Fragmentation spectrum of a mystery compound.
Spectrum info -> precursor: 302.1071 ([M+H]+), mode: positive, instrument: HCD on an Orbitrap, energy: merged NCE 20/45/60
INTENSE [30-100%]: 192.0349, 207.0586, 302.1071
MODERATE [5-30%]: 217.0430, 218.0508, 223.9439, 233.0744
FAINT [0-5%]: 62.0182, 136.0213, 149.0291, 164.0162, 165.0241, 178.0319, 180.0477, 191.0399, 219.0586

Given [M+H]+, one obtains M = 302.1071 - 1.0073 = 301.0998 Da.
18 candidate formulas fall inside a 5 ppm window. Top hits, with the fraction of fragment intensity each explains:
C8H14F3N5O4 +0.1 ppm, 88%
C14H15N5OS +0.3 ppm, 96%
C15H21Cl2NO -0.7 ppm, 87%
C13H17ClFN3O2 +1.6 ppm, 84%
C11H13F2N5O3 +3.9 ppm, 84%
In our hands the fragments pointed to C14H15N5OS: +0.3 ppm, RDBE 10.
Diagnostic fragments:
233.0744 C12H13N2OS+, loss of C2H3N3
217.0430 C11H9N2OS+, loss of C3H7N3
207.0586 C10H11N2OS+, loss of C4H5N3
Taken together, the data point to 4-methoxy-7-methyl-2-[3-(2H-1,2,3-triazol-2-yl)azetidin-1-yl]-1,3-benzothiazole (C14H15N5OS; COc1ccc(C)c2sc(N3CC(n4nccn4)C3)nc12).
